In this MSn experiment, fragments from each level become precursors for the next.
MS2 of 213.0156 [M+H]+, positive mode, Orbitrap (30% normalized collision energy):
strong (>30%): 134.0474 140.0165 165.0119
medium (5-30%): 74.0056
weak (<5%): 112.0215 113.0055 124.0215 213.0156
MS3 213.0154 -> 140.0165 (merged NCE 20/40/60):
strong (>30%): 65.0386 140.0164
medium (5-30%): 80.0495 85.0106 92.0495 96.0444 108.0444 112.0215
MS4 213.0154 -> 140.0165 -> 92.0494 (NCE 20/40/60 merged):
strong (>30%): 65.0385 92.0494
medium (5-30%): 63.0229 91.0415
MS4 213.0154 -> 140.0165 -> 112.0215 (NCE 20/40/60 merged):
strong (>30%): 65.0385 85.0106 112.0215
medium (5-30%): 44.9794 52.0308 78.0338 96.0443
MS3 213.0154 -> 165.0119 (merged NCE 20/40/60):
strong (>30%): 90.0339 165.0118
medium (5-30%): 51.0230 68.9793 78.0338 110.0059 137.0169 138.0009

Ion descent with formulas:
C8H9N2OS2+ -(C2H3NS)-> C6H6NOS+ -(OS)-> C6H6N+
C8H9N2OS2+ -(C2H3NS)-> C6H6NOS+ -(CO)-> C5H6NS+
C8H9N2OS2+ -(CH4S)-> C7H5N2OS+
FORMULA	C8H8N2OS2
SMILES	CSC1=N[S+]([O-])c2ccccc2N1
